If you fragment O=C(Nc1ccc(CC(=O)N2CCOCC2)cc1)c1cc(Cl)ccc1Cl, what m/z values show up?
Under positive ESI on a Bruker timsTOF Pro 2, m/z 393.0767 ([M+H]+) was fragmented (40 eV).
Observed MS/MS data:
70.0652, 6% C4H8N+; 88.0757, 62% C4H10NO+; 107.0493, 24%; 172.9563, 100% C7H3Cl2O+; 278.0139, 22% C14H10Cl2NO+
Collision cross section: 201.0
